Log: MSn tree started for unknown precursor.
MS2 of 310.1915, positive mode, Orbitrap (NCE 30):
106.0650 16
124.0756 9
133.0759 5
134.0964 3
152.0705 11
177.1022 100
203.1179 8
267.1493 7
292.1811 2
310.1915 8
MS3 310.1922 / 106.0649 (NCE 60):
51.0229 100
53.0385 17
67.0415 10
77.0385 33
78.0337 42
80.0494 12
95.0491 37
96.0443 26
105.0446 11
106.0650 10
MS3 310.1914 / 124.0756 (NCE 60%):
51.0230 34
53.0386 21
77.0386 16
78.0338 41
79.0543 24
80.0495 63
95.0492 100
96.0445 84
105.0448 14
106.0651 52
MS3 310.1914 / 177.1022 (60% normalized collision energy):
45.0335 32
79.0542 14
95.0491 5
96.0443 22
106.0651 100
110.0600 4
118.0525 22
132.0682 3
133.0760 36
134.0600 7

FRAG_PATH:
C19H24N3O+, minus C12H16N2O gives C7H8N+
C19H24N3O+, minus C9H11N gives C10H13N2O+
Q: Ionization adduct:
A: [M+H]+
Q: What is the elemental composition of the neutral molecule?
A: C19H23N3O
Q: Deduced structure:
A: CCc1cccnc1C(=O)N1CCN(c2cccc(C)c2)CC1
